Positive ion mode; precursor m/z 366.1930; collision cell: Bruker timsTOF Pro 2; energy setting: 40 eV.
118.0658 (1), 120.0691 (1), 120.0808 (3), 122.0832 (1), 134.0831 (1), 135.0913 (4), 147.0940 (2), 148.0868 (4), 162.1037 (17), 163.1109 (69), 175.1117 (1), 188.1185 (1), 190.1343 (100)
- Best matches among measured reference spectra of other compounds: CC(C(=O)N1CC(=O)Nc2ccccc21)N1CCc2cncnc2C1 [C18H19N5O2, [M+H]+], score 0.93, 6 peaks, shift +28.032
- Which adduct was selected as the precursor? [M+H]+
- Chemical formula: C20H23N5O2
- Identify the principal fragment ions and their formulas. 190.1343 C11H16N3+; 162.1037 C9H12N3+; 148.0868 C8H10N3+; 135.0913 C8H11N2+; 120.0808 C8H10N+
- Anyone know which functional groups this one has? amide; lactam; tertiary amine; benzene ring; pyrimidine
- Structural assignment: CCc1ncc2c(n1)CN(C(C)C(=O)N1CC(=O)Nc3ccccc31)CC2
